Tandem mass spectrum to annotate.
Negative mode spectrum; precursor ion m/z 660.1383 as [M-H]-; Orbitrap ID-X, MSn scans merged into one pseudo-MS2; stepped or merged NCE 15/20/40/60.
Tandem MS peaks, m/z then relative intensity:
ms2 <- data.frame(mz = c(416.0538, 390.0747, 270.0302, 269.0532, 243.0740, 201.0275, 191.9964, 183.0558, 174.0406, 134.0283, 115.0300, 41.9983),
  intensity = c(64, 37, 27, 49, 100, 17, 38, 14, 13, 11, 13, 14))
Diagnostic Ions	41.9983 = cyanate
Formula	C32H23ClF3N7O4
Groups	amide; urea; benzene ring; pyridine; trifluoromethyl; aryl chloride
Smiles	O=C(Nc1ccc(-c2noc(-c3cccc(NC(=O)Nc4ccc(NC(=O)C5CC5)c(C(F)(F)F)c4)c3)n2)c(Cl)c1)c1cccnc1
Name	EGFR-IN-8
